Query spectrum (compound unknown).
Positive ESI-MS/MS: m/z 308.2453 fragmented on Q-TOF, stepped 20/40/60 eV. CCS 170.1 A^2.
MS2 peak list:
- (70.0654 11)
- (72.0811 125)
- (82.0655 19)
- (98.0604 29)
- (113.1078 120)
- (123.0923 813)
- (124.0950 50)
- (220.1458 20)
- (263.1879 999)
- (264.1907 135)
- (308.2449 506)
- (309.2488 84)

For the [M+H]+ case the neutral comes to 308.2453 - 1.0073 = 307.2380 Da.
The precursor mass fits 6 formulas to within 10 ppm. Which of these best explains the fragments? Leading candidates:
C13H30FN5O2 -1.1 ppm, 11%
C16H29N5O +2.6 ppm, 89%
C14H34N3O2P -2.7 ppm, 11%
C15H33NO5 +7.0 ppm, 5%
C13H33N5OS -8.3 ppm, 11%
Top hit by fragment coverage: C16H29N5O [+2.6 ppm, RDBE 5]
Main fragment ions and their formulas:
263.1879 C14H23N4O+, loss of dimethylamine or ethylamine (C2H7N)
123.0923 C7H11N2+, loss of C9H19N3O
113.1078 C6H13N2+, loss of C10H17N3O
72.0811 C4H10N+, loss of C12H20N4O
Pieces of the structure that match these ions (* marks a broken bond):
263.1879 *CCN1CCN(C(=O)C(C)c2c(C)n[nH]c2C)CC1
123.0923 *C(C)c1c(C)n[nH]c1C
72.0811 *CCN(C)C
Matched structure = 2-(3,5-dimethyl-1H-pyrazol-4-yl)-1-{4-[2-(dimethylamino)ethyl]piperazin-1-yl}propan-1-one, C16H29N5O, Cc1n[nH]c(C)c1C(C)C(=O)N1CCN(CCN(C)C)CC1
